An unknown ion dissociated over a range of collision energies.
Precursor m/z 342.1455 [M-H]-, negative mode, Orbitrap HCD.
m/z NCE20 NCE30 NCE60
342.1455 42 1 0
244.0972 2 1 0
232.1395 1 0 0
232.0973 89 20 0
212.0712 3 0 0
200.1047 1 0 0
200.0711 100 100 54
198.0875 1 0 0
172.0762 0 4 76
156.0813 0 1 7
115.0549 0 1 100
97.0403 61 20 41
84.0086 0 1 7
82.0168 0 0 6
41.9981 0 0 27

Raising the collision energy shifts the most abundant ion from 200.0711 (C12H10NO2-) to 115.0549 (C9H7-).
1. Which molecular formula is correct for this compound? C18H21N3O4
2. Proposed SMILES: COC(=O)C(Cc1c[nH]n(C)c1=O)NC(=O)C1Cc2ccccc2C1
